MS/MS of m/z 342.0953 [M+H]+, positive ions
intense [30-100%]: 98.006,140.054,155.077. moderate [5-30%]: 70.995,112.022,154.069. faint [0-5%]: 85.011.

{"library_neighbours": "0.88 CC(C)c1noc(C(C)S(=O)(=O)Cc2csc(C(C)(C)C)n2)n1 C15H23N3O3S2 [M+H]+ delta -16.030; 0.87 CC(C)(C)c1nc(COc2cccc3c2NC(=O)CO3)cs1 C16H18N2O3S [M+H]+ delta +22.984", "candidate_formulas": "C14H19N3O3S2 (+3.6 ppm), C7H19F3N5O3PS (-5.3 ppm), C9H17FN5O6P (-5.9 ppm); 81 CHNOPSFCl formulas within 10 ppm", "formula": "C14H19N3O3S2", "smiles": "c1(C2CC2)nc(CS(=O)(=O)Cc2csc(C(C)(C)C)n2)no1", "name": "3-{[(2-tert-butyl-1,3-thiazol-4-yl)methanesulfonyl]methyl}-5-cyclopropyl-1,2,4-oxadiazole", "instrument": "Bruker timsTOF Pro 2", "collision_energy": "60 eV", "ccs": "177.3"}
